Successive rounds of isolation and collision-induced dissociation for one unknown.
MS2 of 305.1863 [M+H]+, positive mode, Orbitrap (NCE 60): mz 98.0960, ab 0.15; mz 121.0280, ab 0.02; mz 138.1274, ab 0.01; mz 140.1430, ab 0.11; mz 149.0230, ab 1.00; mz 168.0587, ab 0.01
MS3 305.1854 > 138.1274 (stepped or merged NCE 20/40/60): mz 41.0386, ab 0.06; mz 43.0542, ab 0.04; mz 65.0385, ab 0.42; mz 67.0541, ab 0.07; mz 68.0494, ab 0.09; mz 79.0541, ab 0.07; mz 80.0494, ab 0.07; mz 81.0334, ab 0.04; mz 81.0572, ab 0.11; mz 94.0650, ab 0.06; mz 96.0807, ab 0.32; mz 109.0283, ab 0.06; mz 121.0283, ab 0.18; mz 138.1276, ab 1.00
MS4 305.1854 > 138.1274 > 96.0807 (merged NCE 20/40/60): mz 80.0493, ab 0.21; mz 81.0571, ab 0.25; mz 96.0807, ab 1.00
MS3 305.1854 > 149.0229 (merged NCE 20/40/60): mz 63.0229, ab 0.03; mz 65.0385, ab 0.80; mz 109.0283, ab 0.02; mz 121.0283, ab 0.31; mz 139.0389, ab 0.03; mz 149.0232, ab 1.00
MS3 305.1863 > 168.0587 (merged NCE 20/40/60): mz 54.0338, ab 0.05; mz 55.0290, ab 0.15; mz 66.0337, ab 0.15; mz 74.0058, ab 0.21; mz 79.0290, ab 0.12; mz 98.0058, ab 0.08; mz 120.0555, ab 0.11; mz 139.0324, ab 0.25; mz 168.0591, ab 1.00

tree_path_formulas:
C17H25N2O3+ -(C8H9NO3)-> C9H16N+ -(C3H6)-> C6H10N+
C17H25N2O3+ -(C9H20N2)-> C8H5O3+
Molecular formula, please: C17H24N2O3. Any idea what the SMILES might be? CC(C)N1CCC(CNC(=O)c2ccc3c(c2)OCO3)CC1.
